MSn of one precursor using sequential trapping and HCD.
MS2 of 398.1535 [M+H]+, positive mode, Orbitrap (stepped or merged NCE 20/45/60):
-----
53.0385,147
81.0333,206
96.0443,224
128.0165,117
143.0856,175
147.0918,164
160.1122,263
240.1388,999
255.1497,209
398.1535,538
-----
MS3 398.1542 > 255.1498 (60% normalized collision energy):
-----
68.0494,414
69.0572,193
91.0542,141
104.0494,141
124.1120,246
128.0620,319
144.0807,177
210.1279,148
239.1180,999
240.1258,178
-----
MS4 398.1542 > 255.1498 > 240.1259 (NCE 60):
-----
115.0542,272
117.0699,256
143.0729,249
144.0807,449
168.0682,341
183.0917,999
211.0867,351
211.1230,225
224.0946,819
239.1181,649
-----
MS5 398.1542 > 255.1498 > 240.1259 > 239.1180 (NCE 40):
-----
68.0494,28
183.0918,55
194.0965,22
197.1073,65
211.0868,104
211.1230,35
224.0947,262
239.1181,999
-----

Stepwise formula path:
C21H24N3O3S+ -(C5H5NO2S)-> C16H19N2O+ -(CH3)-> C15H16N2O+ -(H)-> C15H15N2O+
Question: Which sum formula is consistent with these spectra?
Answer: C21H23N3O3S
Question: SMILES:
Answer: CC(C)c1oc(C2CCCN2S(=O)(=O)c2ccccn2)nc1-c1ccccc1
